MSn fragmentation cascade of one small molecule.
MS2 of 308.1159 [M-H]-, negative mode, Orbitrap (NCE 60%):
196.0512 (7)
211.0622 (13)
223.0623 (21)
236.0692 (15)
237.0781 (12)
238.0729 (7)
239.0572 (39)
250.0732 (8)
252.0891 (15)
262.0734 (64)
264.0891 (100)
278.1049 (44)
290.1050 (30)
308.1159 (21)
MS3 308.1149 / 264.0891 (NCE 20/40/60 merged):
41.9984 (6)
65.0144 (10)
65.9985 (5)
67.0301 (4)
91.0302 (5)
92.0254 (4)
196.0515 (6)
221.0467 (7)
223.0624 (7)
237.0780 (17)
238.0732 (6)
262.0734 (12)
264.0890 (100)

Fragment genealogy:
C16H14N5O2-, minus C2H4O gives C14H10N5O-
1. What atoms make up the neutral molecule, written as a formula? C16H15N5O2
2. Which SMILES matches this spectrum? O=c1nc(-c2ccccc2)[nH]c2nc(N3CCOCC3)ncc12
